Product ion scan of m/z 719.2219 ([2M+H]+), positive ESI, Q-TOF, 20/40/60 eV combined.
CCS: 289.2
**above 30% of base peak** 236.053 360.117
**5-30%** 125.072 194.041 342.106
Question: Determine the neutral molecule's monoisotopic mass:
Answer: 359.1081
Question: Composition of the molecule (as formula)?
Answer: C18H15F2N3O3
Question: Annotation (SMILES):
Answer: c1ccc(F)c(-c2cnc(CCC(=O)Nc3ccc(=O)n(C)c3)o2)c1F
